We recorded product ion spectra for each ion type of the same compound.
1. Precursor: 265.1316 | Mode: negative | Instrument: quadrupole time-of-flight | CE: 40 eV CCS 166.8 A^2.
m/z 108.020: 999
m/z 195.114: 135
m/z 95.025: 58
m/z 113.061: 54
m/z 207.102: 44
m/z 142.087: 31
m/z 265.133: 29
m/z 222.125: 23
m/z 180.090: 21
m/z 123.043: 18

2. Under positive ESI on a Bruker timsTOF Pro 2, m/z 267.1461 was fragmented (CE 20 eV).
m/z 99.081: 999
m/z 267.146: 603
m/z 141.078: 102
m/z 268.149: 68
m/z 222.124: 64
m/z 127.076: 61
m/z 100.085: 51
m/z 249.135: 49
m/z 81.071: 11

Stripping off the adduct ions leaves 266.1389 from 265.1316 as [M-H]-, 266.1388 from 267.1461 as [M+H]+.
Question: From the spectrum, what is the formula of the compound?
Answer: C12H18N4O3
Question: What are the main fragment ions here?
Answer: from the [M+H]+ precursor, 249.135 C12H17N4O2+; 222.124 C11H16N3O2+; 141.078 C5H9N4O+; 127.076 C7H11O2+; 99.081 C6H11O+
Question: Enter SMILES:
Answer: CC1(C(=O)Nc2cnn(CC(N)=O)c2)CCCOC1
